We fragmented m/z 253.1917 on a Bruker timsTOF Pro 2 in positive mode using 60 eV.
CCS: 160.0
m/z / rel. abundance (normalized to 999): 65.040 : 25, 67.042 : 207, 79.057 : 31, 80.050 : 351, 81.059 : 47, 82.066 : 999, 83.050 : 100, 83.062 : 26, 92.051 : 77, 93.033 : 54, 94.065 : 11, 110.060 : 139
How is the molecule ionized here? [M+H]+
exact_mass_neutral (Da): 252.1838
What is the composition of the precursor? C14H25N2O2+
Exercise: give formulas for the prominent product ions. 110.060 C6H8NO+; 83.050 C5H7O+; 82.066 C5H8N+; 80.050 C5H6N+; 67.042 C4H5N+
Calculated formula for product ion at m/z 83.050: C5H7O+
If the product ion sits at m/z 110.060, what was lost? C8H17NO
Best-fit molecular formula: C14H24N2O2
How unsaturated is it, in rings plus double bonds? 4
Identify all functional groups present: amide, tertiary amine, furan
Structure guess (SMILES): CN(C)C(CNC(=O)CC(C)(C)C)c1ccco1
Name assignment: N-[2-(dimethylamino)-2-(furan-2-yl)ethyl]-3,3-dimethylbutanamide
